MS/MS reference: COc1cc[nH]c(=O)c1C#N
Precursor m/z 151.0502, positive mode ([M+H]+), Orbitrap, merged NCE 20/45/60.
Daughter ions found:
strong (>30%): 151.0501
medium (5-30%): 82.0284 70.0284 124.0391 64.0179 55.0176
weak (<5%): 94.0284 66.0335 78.0335 109.0148 118.0158 53.0019 96.0441
